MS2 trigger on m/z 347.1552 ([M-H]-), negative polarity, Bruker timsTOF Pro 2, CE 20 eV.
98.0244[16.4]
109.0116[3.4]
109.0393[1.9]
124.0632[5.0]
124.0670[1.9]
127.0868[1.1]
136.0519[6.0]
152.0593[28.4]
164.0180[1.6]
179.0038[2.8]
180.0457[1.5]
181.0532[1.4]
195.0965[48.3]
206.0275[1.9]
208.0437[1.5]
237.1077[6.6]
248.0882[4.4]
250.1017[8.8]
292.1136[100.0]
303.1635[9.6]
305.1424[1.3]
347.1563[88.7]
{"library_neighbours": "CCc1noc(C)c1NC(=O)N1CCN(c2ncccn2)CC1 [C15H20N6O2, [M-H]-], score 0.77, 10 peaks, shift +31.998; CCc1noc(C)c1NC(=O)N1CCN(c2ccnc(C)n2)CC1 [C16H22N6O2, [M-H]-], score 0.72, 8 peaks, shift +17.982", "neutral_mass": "348.1620", "formula": "C17H24N4O2S", "fragments": "303.1635 C16H23N4S-, 195.0965 C10H15N2S-, 152.0593 C7H8N2O2-, 136.0519 C6H6N3O-, 124.0632 C6H8N2O-", "smiles": "CCc1noc(C)c1NC(=O)N1CCN(C(C)c2ccsc2)CC1"}
